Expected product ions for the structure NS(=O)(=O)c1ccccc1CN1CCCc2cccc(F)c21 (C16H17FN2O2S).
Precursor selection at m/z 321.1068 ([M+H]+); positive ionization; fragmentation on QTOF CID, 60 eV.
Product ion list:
# Dominant (above 30% of base peak)
150.072
# Intermediate (5-30%)
130.066; 134.007; 135.049; 136.057; 165.071
# Minor (below 5%)
103.055; 109.046; 183.061; 204.082
